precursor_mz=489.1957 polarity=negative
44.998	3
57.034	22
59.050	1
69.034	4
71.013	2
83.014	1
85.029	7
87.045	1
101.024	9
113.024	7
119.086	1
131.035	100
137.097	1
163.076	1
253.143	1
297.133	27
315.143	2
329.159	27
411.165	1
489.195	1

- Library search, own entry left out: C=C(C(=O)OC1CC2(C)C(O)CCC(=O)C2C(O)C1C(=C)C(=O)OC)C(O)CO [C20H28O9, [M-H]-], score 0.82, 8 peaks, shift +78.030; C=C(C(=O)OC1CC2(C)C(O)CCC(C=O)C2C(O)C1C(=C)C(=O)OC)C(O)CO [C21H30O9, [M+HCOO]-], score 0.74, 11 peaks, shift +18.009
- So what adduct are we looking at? [M+HCOO]-
- what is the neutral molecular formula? C21H32O10
- Fragment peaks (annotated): 329.159 C16H25O7-; 297.133 C15H21O6-; 131.035 C5H7O4-; 101.024 C4H5O3-; 57.034 C3H5O-
- What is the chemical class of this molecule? Prenol lipids / Sesquiterpenoids
- Proper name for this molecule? challenge-189
- What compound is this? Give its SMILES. C=C(C(=O)OC1CC2(C)C(O)CCC(O)(CO)C2C(O)C1C(=C)C(=O)OC)C(O)CO
- MS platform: Orbitrap ID-X
- Collision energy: NCE 15/20/60 merged
